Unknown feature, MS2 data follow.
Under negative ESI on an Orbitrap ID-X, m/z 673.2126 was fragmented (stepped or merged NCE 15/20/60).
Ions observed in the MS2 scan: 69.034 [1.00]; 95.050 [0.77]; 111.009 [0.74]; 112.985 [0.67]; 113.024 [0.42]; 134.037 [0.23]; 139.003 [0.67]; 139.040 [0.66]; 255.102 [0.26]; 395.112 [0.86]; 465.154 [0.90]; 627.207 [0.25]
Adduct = [M+HCOO]-
Neutral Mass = 628.2156
Precursor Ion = C33H37O15-
Formula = C32H36O13
Rdbe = 15
Groups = lactone; phenol; alcohol; glycoside; benzene ring
Smiles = CC=C1C(OC2OC(CO)C(O)C(O)C2O)OC=C2C(=O)OCCc3ccc(O)c(c3)Oc3ccc(cc3)CCOC(=O)CC21
Reported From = Fraxinus uhdei
